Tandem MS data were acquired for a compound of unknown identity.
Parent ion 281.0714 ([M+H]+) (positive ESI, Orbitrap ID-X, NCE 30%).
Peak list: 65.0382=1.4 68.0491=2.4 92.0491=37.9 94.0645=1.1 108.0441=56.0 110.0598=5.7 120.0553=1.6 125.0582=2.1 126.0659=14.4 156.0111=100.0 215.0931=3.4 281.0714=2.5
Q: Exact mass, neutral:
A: 280.0630
Q: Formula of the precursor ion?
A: C11H13N4O3S+
Q: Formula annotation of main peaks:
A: 156.0111 C6H6NO2S+, 126.0659 C5H8N3O+, 92.0491 C6H6N+
Q: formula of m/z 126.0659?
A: C5H8N3O+
Q: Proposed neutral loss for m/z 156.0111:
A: C5H7N3O
Q: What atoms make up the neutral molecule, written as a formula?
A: C11H12N4O3S
Q: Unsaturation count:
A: 8
Q: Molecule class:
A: Benzene and substituted derivatives / Benzenesulfonamides
Q: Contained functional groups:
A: methoxy; aniline nitrogen; sulfonamide; benzene ring
Q: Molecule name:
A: Sulfalene
Q: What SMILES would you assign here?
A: COc1nccnc1NS(=O)(=O)c1ccc(N)cc1
